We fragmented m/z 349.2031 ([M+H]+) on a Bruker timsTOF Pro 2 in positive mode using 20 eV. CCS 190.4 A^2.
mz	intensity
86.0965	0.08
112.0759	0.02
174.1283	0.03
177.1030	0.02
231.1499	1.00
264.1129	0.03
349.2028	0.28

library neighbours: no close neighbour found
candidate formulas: C18H33FOS2 (+0.4 ppm), C18H25FN4O2 (-0.9 ppm), C13H26ClFN8 (+1.5 ppm), C21H24N4O (+2.3 ppm); 33 CHNOPSFCl formulas within 10 ppm
formula: C21H24N4O
fragments: 231.1499 C14H19N2O+; 86.0965 C5H12N+
smiles: CN(C(=O)NCc1ccc(Cn2cnc3ccccc32)cc1)C1CCC1
name: 1-({4-[(1H-1,3-benzodiazol-1-yl)methyl]phenyl}methyl)-3-cyclobutyl-3-methylurea
